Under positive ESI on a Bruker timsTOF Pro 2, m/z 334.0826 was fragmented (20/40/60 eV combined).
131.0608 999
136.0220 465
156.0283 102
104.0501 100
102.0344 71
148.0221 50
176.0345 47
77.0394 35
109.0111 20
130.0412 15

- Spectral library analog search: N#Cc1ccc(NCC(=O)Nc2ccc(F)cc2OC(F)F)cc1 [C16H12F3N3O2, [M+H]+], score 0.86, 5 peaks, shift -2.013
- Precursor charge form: [M+H]+
- MONOISOTOPIC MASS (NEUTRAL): 333.0747
- Formula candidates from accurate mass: C12H25Cl2NOS2 (-0.4 ppm), C16H13F2N3OS (+1.8 ppm), C13H11F4N3O3 (+5.0 ppm), C14H7N9O2 (+9.2 ppm); 80 CHNOPSFCl formulas within 10 ppm
- Proposed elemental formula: C16H13F2N3OS
- Can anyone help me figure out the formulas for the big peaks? 176.0345 C7H8F2NS+; 156.0283 C7H7FNS+; 148.0221 C8H6NS+; 136.0220 C7H6NS+; 131.0608 C8H7N2+
- Please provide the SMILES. N#Cc1cccc(NCC(=O)Nc2ccccc2SC(F)F)c1
